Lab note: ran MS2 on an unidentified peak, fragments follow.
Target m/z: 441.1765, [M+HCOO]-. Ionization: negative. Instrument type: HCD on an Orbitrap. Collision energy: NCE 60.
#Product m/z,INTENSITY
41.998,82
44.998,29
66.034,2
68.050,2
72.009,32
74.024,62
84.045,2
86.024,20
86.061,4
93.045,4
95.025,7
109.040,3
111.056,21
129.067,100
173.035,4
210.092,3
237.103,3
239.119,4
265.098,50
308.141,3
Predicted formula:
C21H24N4O4
Annotation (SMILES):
Cc1ccc(C(=O)Nc2cccc(CNC(=O)N3CCOC(C(N)=O)C3)c2)cc1
